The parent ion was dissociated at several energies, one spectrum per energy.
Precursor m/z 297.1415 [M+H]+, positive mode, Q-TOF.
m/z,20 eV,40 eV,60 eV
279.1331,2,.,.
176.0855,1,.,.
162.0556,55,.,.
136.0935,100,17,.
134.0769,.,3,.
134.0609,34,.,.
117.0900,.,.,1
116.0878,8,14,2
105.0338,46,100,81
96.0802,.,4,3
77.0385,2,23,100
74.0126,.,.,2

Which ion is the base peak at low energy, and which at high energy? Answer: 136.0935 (C6H12F2N+) and 77.0385 (C6H5+), respectively.
1. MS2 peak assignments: 162.0556 C9H8NO2+; 136.0935 C6H12F2N+; 116.0878 C6H11FN+; 105.0338 C7H5O+; 77.0385 C6H5+
2. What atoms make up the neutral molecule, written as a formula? C15H18F2N2O2
3. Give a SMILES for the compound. CC1CN(C(=O)CNC(=O)c2ccccc2)CCC1(F)F
